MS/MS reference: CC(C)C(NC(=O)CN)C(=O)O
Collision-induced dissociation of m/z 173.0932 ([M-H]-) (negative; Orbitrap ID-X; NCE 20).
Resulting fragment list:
73.040 = 17% "C2H5N2O-" | 100.077 = 3% "C5H10NO-" | 116.071 = 79% "C5H10NO2-" | 129.103 = 100% "C6H13N2O-" | 173.093 = 99% "C7H13N2O3-"
